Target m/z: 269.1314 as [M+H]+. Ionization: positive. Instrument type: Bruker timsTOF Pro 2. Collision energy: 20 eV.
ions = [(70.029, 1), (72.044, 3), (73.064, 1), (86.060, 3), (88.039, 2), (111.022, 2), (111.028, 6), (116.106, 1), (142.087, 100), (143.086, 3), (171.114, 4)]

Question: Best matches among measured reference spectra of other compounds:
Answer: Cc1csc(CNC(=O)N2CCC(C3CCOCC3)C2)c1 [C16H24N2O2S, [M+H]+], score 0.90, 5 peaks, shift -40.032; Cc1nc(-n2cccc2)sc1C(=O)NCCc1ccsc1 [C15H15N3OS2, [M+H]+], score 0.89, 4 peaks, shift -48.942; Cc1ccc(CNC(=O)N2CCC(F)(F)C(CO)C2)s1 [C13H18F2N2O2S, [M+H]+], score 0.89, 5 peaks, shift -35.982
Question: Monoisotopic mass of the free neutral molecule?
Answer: 268.1245
Question: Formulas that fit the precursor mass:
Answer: C11H22FO4P (+0.6 ppm), C13H20N2O2S (-1.6 ppm), C21H16 (-4.0 ppm), C13H17FN2O3 (+6.7 ppm), C9H16N8S (+8.4 ppm); 21 CHNOPSFCl formulas within 10 ppm
Question: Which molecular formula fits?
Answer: C13H20N2O2S
Question: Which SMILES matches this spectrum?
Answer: Cc1ccsc1CNC(=O)N1CCOC(C)C1C
Question: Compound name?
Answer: 2,3-dimethyl-N-[(3-methylthiophen-2-yl)methyl]morpholine-4-carboxamide
